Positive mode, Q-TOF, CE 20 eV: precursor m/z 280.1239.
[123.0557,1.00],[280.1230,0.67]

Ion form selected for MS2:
[M+H]+
Elemental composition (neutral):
C12H17N5OS
Please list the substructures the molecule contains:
amide, pyrazole
Any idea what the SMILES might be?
n1(C)ncc(C(=O)Nc2nnc(CC(C)C)s2)c1C
Can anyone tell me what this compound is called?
1,5-dimethyl-N-[5-(2-methylpropyl)-1,3,4-thiadiazol-2-yl]-1H-pyrazole-4-carboxamide
